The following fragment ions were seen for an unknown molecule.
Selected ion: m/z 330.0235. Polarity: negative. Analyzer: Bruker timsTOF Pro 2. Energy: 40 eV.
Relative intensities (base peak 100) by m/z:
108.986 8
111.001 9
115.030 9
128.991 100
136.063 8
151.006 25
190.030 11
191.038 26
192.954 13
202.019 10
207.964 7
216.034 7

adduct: [M-H]-
neutral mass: 331.0306
precursor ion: C11H10ClFN5O2S-
fragments: 207.964 C6H4ClFNO2S-, 192.954 C6H3ClFO2S-, 136.063 C5H6N5-, 128.991 C6H3ClF-, 111.001 C6H4Cl-
formula: C11H11ClFN5O2S
rdbe: 8
groups: sulfonamide; benzene ring; pyrrolidine; aryl fluoride; aryl chloride
smiles: c1(F)cc(Cl)ccc1S(=O)(=O)N1CCC(c2nn[nH]n2)C1
